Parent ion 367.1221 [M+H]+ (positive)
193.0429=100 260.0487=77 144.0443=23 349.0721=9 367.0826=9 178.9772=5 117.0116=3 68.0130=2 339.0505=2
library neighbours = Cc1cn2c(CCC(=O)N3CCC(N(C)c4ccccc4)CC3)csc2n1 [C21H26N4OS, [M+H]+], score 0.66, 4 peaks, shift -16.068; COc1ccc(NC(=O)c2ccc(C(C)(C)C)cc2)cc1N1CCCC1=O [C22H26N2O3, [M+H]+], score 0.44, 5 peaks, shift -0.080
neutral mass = 366.1150
formula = C19H18N4O2S
precursor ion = C19H19N4O2S+
fragments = 260.0487 C12H10N3O2S+
smiles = Cc1ccc(NC(=O)CSc2nc(=O)cc(N)n2-c2ccccc2)cc1
instrument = Orbitrap ID-X
collision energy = 30% (normalized)
